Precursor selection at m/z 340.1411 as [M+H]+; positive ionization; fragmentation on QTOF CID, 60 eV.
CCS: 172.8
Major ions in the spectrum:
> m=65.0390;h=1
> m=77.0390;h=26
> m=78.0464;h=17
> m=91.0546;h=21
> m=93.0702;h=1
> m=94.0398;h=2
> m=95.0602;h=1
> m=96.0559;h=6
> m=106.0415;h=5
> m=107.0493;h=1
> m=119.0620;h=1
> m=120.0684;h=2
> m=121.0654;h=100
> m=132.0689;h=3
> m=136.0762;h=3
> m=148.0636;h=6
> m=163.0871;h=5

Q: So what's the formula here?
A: C17H17N5O3
Q: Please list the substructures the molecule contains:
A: lactam; methoxy; benzene ring; pyrazole
Q: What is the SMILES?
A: COc1ccc(Cc2noc(C3CC(=O)N(c4cn[nH]c4)C3)n2)cc1
